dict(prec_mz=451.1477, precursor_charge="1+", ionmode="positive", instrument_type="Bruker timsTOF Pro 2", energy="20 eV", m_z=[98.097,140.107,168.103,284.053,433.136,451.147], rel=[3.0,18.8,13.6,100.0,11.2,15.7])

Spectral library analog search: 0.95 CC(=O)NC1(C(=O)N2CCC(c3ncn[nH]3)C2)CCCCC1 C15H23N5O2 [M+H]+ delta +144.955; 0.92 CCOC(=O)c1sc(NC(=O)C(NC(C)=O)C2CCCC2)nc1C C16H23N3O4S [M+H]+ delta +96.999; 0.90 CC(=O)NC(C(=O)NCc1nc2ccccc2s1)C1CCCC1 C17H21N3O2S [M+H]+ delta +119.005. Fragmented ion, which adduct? [M+H]+. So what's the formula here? C20H26N4O4S2. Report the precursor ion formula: C20H27N4O4S2+. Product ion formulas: 433.136 C20H25N4O3S2+; 168.103 C9H14NO2+; 140.107 C8H14NO+. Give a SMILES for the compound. CC(=O)NC1(C(=O)Nc2nc(-c3ccc(S(=O)(=O)N(C)C)cc3)cs2)CCCCC1.
